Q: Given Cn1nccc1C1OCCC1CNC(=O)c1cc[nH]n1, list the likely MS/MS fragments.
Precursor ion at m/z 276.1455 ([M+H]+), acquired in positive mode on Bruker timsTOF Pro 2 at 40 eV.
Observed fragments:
95.024; 100
153.103; 60
123.092; 21
135.092; 16
122.084; 14
165.103; 13
134.084; 9
83.050; 8
95.061; 8
94.065; 7
106.066; 6
119.063; 6
Collision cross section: 161.8
